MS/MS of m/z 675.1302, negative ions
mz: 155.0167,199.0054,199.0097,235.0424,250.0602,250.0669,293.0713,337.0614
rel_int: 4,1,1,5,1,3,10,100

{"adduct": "[2M-H]-", "formula": "C13H14N4O5S", "smiles": "Cc1cc(C(=O)O)ccc1S(=O)(=O)Nc1cnn(CC(N)=O)c1", "instrument": "Bruker timsTOF Pro 2", "collision_energy": "20/40/60 eV combined", "ccs": "226.8"}
